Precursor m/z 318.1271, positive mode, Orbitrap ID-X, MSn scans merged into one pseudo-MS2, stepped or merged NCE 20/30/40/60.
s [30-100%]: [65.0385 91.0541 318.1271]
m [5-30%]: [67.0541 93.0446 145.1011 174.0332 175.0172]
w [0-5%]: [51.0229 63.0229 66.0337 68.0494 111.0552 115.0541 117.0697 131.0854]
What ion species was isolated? [M+H]+. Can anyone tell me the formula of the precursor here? C16H20N3O2S+. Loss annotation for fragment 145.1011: C5H7N3O2S. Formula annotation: C16H19N3O2S. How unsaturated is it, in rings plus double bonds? 9. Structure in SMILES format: NS(=O)(=O)c1cccnc1NCC1(c2ccccc2)CCC1.
